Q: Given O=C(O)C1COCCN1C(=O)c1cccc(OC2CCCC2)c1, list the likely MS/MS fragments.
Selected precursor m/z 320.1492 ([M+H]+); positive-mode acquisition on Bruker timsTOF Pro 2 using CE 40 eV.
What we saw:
93.035 245
121.029 999
189.092 197
CCS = 179.8
